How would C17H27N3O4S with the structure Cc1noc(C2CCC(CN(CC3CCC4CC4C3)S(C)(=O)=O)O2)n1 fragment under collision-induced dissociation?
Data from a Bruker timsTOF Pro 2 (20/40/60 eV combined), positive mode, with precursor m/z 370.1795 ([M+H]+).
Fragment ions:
109.1015	100
262.0863	70
370.1801	57
274.0864	46
67.0545	32
138.1280	16
167.0818	16
291.1944	15
81.0701	13
100.0759	11
178.0533	10
83.0494	9
